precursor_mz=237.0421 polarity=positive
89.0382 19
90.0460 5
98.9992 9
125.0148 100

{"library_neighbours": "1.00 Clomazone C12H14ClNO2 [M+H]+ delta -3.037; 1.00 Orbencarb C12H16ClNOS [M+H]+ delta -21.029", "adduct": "[M+H]+", "neutral_mass": "236.0353", "candidate_formulas": "C11H9ClN2O2 (-1.8 ppm), C7H7F3N4S (+2.0 ppm), C8H12O6S (-2.7 ppm), C9H13FO2S2 (+3.1 ppm), C5H9F4N2O2P (+4.4 ppm); 11 CHNOPSFCl formulas within 5 ppm", "formula": "C11H9ClN2O2", "groups": "carboxylic acid; benzene ring; pyrazole; aryl chloride", "smiles": "O=C(O)c1cnn(Cc2cccc(Cl)c2)c1", "name": "1-(3-chlorobenzyl)-1H-pyrazole-4-carboxylic acid", "instrument": "Orbitrap ID-X", "collision_energy": "NCE 60"}
